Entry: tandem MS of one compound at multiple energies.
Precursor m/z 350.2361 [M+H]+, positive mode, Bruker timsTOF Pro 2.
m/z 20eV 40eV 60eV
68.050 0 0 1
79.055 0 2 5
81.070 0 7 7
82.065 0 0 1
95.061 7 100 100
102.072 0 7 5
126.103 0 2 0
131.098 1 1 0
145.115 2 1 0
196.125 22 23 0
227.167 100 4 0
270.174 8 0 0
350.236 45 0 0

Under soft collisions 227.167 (C11H20FN4+) leads; under hard collisions 95.061 (C5H7N2+) leads.
Q: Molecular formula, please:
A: C18H28FN5O
Q: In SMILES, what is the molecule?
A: n1ccc(CN2CC(F)CC2CN(C)C(=O)NC2C=CCCC2)n1C
